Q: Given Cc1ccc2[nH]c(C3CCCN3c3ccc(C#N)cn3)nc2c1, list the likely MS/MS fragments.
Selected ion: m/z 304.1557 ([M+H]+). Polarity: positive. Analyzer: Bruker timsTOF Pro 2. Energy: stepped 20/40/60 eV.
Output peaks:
{"productMz": [103.0296, 130.0405, 133.0764, 155.0612, 157.0638, 169.0764, 170.0722, 170.0847, 172.0875, 183.0914, 185.1081, 304.1562],
 "I": [22, 5, 30, 6, 10, 5, 6, 31, 83, 7, 100, 64],
 "assignment": ["C6H3N2+", "C7H4N3+", "C8H9N2+", "C10H7N2+", "C9H7N3+", "C11H9N2+", "C10H8N3+", "C11H10N2+", "C10H10N3+", "C12H11N2+", "C12H13N2+", "C18H18N5+"]}
